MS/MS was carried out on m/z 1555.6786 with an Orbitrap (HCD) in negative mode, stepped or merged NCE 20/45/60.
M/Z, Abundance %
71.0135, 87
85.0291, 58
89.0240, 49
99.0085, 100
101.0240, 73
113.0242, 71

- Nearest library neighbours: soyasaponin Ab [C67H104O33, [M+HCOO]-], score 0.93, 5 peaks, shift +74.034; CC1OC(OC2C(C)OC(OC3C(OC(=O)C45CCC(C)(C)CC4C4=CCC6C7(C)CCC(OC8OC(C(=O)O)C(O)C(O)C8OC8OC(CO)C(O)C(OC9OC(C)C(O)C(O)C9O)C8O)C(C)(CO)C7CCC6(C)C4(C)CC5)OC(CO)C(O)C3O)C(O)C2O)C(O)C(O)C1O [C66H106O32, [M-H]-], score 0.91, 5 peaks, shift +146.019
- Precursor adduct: [M-H]-
- Neutral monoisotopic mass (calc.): 1556.6882
- Which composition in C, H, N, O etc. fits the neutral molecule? C71H112O37
- Can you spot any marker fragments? 113.0242 = hexuronic-acid or hexose ring fragment
- Can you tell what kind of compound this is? Prenol lipids / Terpene glycosides
- NP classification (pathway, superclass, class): Terpenoids > Triterpenoids > Oleanane triterpenoids
- What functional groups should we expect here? carboxylic acid; ester; aldehyde; alcohol; glycoside
- Can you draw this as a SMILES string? OC1C(OC2C(O)COC(OC3C(C)OC(OC4C(OC(=O)C56CCC(C)(C)CC5C5=CCC7C8(C)CCC(OC9OC(C(=O)O)C(O)C(O)C9OC9OC(CO)C(O)C(O)C9O)C(C)(C=O)C8CCC7(C)C5(C)CC6O)OC(C)C(OC5OC(C)C(O)C(O)C5O)C4O)C(O)C3O)C2O)OC(CO)C(O)C1O
